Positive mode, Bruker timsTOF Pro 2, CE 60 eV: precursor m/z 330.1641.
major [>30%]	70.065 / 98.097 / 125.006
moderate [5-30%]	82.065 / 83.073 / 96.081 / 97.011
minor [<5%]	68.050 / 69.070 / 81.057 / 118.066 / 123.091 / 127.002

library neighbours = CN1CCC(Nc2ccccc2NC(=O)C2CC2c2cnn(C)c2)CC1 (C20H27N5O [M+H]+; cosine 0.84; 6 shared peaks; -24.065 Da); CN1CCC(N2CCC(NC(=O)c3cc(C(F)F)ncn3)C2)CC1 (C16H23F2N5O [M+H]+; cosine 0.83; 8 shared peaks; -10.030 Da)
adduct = [M+H]+
formula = C18H23N3OS
fragments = 125.006 C6H5OS+; 98.097 C6H12N+; 96.081 C6H10N+; 83.073 C5H9N+; 70.065 C4H8N+
smiles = c1cc(C(=O)Nc2ccccc2NC2CCN(C)CC2)sc1C
name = 5-methyl-N-{2-[(1-methylpiperidin-4-yl)amino]phenyl}thiophene-2-carboxamide
